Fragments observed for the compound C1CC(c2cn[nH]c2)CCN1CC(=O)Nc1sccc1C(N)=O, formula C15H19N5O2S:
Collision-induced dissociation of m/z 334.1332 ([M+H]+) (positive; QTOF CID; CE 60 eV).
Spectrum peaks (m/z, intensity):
<mz_array>164.1188 145.0405 123.0911 121.0761 119.0592 117.0450 94.0649 93.0447 90.0337 81.0441 80.0497 79.0418 77.0384 70.0653</mz_array>
<intensity_array>14 35 2 50 3 29 15 100 9 12 12 6 5 19</intensity_array>
Collision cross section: 186.7
